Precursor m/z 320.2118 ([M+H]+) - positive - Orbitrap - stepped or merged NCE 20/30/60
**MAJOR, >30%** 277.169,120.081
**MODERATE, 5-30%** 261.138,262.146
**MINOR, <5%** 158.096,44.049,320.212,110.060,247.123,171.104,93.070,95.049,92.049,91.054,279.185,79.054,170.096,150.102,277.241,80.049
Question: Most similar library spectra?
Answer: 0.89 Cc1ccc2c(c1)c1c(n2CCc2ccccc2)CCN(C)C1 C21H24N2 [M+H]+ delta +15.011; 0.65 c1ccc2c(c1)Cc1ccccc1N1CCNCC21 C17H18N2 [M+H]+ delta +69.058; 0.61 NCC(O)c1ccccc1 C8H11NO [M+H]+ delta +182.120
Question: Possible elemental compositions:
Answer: C11H23F2N9 (+0.2 ppm), C21H25N3 (-1.0 ppm), C13H29N5O2S (+1.0 ppm), C18H26FN3O (-4.6 ppm); 6 CHNOPSFCl formulas within 5 ppm
Question: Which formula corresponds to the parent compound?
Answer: C21H25N3
Question: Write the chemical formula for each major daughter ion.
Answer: 277.169 C19H21N2+, 262.146 C18H18N2+, 261.138 C18H17N2+, 158.096 C11H12N+, 120.081 C8H10N+, 44.049 C2H6N+
Question: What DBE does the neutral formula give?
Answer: 11
Question: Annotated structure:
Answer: c1c(C)ccc2c1c1c(n2CCc2ccc(C)nc2)CCN(C)C1
Question: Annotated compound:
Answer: Dimebolin
